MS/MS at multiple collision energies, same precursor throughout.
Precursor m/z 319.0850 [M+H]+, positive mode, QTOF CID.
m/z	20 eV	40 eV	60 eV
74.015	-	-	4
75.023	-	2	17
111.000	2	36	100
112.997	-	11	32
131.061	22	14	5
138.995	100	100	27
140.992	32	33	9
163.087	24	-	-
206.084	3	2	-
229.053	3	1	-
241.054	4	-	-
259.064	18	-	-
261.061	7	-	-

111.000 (C6H4Cl+) becomes the base peak at high energy, while 138.995 (C7H4ClO+) holds that role at low energy.
1. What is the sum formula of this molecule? C16H15ClN2O3
2. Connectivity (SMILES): COCC(=O)Nc1ccccc1NC(=O)c1ccc(Cl)cc1
